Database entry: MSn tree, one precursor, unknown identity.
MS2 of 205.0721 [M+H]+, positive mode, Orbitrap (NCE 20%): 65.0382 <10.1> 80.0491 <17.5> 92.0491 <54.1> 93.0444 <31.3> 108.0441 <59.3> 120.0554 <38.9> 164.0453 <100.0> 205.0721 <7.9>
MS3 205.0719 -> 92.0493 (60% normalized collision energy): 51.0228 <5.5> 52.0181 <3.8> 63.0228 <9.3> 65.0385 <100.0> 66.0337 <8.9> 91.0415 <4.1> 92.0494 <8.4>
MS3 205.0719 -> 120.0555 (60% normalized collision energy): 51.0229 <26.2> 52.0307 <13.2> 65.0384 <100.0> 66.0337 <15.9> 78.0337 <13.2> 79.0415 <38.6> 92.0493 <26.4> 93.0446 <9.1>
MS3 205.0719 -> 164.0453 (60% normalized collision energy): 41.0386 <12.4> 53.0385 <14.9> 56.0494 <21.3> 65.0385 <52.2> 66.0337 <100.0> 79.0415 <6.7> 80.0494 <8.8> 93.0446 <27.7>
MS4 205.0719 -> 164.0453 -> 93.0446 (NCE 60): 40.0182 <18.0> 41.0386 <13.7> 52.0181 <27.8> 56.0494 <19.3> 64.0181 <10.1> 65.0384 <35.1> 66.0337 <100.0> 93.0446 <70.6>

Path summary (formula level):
C9H9N4O2+ -(C2H3N)-> C7H6N3O2+
1. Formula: C9H8N4O2
2. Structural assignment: OC(=O)c1nn(-c2cccnc2)nc1C
